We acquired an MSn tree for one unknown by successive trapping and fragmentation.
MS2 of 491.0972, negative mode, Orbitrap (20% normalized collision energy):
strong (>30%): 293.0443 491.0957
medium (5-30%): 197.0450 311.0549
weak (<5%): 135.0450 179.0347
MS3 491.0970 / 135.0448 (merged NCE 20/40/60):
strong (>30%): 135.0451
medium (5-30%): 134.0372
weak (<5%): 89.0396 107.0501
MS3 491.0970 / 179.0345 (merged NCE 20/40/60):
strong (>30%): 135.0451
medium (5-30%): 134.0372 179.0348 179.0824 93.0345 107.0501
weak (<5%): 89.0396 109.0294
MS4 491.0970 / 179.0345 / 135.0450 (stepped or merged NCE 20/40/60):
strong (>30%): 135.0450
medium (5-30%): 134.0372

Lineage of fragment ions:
C26H19O10-, minus C18H12O8 gives C8H7O2-
C26H19O10-, minus C17H12O6 gives C9H7O4-, minus CO2 gives C8H7O2-
Question: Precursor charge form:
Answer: [M-H]-
Question: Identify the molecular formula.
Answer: C26H20O10
Question: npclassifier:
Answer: Shikimates and Phenylpropanoids / Lignans
Question: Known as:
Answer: Salvianolic acid C
Question: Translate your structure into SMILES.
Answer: c1c(-c2ccc(O)c(O)c2)oc2c(O)ccc(C=CC(=O)OC(Cc3ccc(O)c(O)c3)C(=O)O)c12
Question: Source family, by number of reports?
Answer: Lamiaceae
